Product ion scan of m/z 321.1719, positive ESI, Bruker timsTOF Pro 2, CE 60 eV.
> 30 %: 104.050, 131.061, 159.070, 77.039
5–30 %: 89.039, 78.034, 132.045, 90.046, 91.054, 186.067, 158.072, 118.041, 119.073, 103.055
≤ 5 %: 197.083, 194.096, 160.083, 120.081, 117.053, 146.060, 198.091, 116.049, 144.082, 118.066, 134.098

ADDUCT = [M+H]+
NEUTRAL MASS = 320.1637
FORMULA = C19H20N4O
NAME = N-(2-ethyl-6-methylphenyl)-3-methyl-4-(1H-1,2,4-triazol-1-yl)benzamide
SMILES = CCc1cccc(C)c1NC(=O)c1ccc(-n2cncn2)c(C)c1
